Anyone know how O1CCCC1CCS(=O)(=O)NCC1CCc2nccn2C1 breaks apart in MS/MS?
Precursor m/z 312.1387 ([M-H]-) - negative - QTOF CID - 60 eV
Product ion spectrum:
mz	I(rel)	annotation
63.963	0.17	O2S-
64.971	1.00	HO2S-
80.038	0.40	C4H4N2-
121.077	0.30	C7H9N2-
146.071	0.16
